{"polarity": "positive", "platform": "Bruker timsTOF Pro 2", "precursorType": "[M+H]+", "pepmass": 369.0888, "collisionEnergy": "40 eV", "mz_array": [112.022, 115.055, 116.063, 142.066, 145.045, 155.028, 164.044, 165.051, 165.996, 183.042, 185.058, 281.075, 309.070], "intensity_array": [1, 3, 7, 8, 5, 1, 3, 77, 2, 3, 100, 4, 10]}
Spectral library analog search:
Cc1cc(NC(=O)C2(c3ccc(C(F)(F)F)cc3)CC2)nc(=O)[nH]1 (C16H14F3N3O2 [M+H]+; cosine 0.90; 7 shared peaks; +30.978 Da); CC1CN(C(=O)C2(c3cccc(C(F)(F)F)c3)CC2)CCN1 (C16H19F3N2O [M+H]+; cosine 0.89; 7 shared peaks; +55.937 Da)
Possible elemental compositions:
C9H18Cl2N10S (+0.4 ppm), C17H15F3N2O2S (+2.4 ppm), C15H26ClO2PS2 (+4.0 ppm), C10H23Cl2FN4O3S (-10.0 ppm); 159 CHNOPSFCl formulas within 10 ppm
Predicted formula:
C17H15F3N2O2S
Report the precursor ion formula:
C17H16F3N2O2S+
Groups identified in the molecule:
amide, benzene ring, thiophene, trifluoromethyl
Connectivity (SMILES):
Cc1sc(C(N)=O)cc1NC(=O)C1(c2cccc(C(F)(F)F)c2)CC1
Q: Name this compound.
5-methyl-4-{1-[3-(trifluoromethyl)phenyl]cyclopropaneamido}thiophene-2-carboxamide
